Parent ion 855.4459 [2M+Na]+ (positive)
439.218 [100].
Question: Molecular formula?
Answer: C24H30F2N2O2
Question: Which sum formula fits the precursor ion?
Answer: C48H60F4N4NaO4+
Question: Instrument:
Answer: Bruker timsTOF Pro 2
Question: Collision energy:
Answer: 40 eV
Question: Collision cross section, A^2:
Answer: 285.5
